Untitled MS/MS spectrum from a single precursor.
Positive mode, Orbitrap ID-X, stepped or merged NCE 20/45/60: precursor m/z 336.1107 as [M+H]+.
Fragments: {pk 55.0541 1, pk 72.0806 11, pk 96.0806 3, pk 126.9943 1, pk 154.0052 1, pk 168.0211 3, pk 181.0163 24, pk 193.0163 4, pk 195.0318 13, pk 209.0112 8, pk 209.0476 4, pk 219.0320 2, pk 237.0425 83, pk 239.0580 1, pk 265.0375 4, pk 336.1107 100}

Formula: C16H18ClN3O3
Smiles: O=C(C1CN(c2nc3cc(Cl)ccc3o2)CCO1)N1CCCC1
Name: 5-chloro-2-[2-(pyrrolidine-1-carbonyl)morpholin-4-yl]-1,3-benzoxazole
